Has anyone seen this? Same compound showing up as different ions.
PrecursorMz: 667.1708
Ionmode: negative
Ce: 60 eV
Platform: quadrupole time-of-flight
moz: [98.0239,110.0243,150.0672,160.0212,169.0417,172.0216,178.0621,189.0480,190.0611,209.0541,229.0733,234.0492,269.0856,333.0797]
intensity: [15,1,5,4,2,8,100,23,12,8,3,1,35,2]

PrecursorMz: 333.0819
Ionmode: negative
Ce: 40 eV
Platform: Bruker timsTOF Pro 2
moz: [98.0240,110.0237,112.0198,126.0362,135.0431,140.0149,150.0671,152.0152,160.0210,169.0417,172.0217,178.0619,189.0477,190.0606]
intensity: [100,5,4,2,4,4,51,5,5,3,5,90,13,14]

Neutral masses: 334.0890 from 667.1708 as [2M-H]-, 334.0892 from 333.0819 as [M-H]-.
FORMULA: C12H13F3N4O4
FRAGMENTS: from the [2M-H]- precursor, 269.0856 C11H11F2N4O2-, 189.0480 C7H7F2N2O2-, 178.0621 C8H8N3O2-, 172.0216 C7H4F2NO2-, 98.0239 C4H4NO2-
SMILES: C1C(C(=O)Nc2ccn(CC(=O)O)n2)CC(=O)N1CC(F)(F)F
